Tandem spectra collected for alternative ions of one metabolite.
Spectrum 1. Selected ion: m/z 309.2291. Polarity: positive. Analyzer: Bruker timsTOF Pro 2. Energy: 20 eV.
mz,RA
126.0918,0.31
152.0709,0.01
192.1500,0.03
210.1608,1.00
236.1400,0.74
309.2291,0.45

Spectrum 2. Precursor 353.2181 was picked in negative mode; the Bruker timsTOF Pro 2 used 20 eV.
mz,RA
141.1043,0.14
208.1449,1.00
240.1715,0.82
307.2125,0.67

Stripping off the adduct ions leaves 308.2218 from 309.2291 as [M+H]+; 308.2199 from 353.2181 as [M+HCOO]-.
Question: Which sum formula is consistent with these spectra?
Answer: C16H28N4O2
Question: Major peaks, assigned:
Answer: from the [M+HCOO]- precursor, 307.2125 C16H27N4O2-, 240.1715 C12H22N3O2-, 208.1449 C11H18N3O-, 141.1043 C7H13N2O-
Question: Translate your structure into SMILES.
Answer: CC(C)CNC(=O)N1CCCC(CC(=O)NCC(C)C#N)C1
Question: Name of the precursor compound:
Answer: 3-{[(2-cyano-2-methylethyl)carbamoyl]methyl}-N-(2-methylpropyl)piperidine-1-carboxamide
